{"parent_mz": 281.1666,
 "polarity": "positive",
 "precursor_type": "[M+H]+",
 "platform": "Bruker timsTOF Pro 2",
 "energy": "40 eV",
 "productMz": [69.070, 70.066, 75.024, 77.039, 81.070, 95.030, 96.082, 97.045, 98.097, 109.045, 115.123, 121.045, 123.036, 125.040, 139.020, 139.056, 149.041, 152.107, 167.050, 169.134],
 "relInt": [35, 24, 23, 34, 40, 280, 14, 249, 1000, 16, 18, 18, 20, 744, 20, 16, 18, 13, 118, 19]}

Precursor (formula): C15H22FN2O2+. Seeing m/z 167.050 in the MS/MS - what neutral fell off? C6H14N2. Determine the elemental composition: C15H21FN2O2. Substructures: amide; primary amine; benzene ring; piperidine; aryl fluoride. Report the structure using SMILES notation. C1CN(C(=O)CCOc2ccc(F)cc2)C(C)CC1N.
